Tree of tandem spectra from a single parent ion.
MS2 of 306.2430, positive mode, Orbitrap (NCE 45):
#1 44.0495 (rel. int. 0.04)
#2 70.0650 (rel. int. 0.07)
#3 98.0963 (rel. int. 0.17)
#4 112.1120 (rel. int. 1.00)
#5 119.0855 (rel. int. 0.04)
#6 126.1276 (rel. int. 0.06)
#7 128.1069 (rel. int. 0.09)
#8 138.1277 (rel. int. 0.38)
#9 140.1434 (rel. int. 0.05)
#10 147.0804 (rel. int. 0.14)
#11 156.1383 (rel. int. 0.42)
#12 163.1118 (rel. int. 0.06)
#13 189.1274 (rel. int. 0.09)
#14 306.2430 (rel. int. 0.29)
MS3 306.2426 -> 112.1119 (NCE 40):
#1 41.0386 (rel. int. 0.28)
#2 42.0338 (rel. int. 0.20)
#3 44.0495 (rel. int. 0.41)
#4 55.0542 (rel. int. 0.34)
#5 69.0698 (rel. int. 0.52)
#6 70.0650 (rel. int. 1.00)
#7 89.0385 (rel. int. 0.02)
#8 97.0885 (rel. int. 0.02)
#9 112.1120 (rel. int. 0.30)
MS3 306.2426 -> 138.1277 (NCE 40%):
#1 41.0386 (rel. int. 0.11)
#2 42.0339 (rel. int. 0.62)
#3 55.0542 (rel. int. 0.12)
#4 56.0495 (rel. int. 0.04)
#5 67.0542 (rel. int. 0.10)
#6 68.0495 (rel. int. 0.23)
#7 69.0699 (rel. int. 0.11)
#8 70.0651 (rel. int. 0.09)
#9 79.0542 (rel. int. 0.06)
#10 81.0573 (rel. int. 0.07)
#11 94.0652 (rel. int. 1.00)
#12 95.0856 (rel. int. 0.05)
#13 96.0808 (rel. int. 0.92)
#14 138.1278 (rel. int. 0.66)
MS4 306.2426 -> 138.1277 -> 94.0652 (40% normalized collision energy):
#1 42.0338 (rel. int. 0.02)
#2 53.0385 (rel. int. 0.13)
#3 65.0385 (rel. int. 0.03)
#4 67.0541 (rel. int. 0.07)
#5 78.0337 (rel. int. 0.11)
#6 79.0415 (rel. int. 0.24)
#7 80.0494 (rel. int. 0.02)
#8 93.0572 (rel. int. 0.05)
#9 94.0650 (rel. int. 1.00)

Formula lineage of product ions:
C19H32NO2+ -(C12H18O2)-> C7H14N+
C19H32NO2+ -(C10H16O2)-> C9H16N+ -(C3H8)-> C6H8N+
Adduct: [M+H]+
Formula: C19H31NO2
Smiles: Cc1ccc(C(C)C)c(OCC(O)CN2CCC(C)CC2)c1
